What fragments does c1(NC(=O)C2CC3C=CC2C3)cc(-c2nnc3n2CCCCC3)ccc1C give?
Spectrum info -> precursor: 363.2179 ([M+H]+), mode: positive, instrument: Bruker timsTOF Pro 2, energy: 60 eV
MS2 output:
133.077 Th / 11
159.090 Th / 6
171.080 Th / 6
186.091 Th / 5
187.088 Th / 48
188.106 Th / 27
200.106 Th / 6 <C13H14NO+>
201.115 Th / 14 <C11H13N4+>
213.105 Th / 24
224.106 Th / 5 <C15H14NO+>
226.135 Th / 10 <C14H16N3+>
227.132 Th / 6
242.117 Th / 85 <C13H14N4O+>
242.153 Th / 9
243.161 Th / 29 <C14H19N4+>
244.155 Th / 8
255.125 Th / 29 <C14H15N4O+>
279.161 Th / 5 <C17H19N4+>
295.156 Th / 5 <C17H19N4O+>
297.172 Th / 100 <C17H21N4O+>
